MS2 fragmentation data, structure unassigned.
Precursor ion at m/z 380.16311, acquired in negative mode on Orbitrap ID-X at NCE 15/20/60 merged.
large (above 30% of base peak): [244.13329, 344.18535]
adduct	[M+Cl]-
neutral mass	345.1940
precursor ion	C20H27ClNO4-
fragments	344.18535 C20H26NO4-, 244.13329 C15H18NO2-
neutral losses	ClH (hydrogen chloride) to 344.18535
formula	C20H27NO4
rdbe	8
groups	carboxylic acid, carbamate, benzene ring, piperidine
smiles	CC(C)(C)OC(=O)N1CCC2(CC1)CC(CC(=O)O)c1ccccc12
